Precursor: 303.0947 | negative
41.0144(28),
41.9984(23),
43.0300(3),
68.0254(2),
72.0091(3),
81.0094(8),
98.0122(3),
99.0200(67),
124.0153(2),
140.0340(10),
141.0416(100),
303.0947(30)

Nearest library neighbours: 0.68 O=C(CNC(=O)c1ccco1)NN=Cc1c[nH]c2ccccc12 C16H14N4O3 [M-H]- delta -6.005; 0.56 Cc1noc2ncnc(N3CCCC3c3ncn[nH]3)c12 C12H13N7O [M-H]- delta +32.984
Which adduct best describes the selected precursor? [M-H]-
Composition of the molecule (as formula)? C10H16N4O7
Fragment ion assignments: 141.0416 C4H5N4O2-, 140.0340 C4H4N4O2-, 41.9984 CNO-
Can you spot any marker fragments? 41.9984 = cyanate
Chemical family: Organic oxygen compounds / Organooxygen compounds
Canonical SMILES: Nc1nc(=O)c(OC2OC(CO)C(O)C(O)C2O)c(N)[nH]1
Identity: Vicine
What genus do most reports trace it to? Vicia
MS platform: Orbitrap ID-X, MSn scans merged into one pseudo-MS2
CE: stepped or merged NCE 20/30/40/60
